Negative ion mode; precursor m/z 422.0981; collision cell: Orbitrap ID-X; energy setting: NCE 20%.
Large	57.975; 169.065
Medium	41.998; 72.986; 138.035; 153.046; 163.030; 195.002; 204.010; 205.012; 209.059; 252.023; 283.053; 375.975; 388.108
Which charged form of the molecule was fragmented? [M-H]-
What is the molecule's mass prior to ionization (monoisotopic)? 423.1053
State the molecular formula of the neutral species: C22H18FN3O3S
For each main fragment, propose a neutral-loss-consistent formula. 41.998 CNO-
Identify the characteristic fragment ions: 41.998 = cyanate
Connectivity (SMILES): O=C(COc1ccccc1-c1ccccc1)NNC(=S)NC(=O)c1ccc(F)cc1
